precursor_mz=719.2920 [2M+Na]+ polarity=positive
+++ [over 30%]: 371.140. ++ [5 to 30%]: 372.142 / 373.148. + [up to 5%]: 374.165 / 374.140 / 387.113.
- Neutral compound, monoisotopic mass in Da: 348.1508
- Candidate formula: C18H24N2O3S
- Note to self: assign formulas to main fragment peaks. 371.140 C18H24N2NaO3S+
- Instrument: Bruker timsTOF Pro 2
- Which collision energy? 40 eV
- CCS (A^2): 268.6
